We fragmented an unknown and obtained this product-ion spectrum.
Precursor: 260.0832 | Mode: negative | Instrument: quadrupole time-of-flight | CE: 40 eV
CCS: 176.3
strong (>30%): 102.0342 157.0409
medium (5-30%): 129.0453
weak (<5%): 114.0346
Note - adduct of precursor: [M-H]-. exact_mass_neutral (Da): 261.0902. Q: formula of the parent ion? C16H10N3O-. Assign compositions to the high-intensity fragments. 157.0409 C9H5N2O-, 129.0453 C8H5N2-, 102.0342 C7H4N-. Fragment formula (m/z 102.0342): C7H4N-. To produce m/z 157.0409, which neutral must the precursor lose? C7H5N. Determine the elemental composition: C16H11N3O. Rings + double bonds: 13. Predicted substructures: amide; nitrile; benzene ring; indole. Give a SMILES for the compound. N#Cc1ccc(C(=O)Nc2ccc3[nH]ccc3c2)cc1.
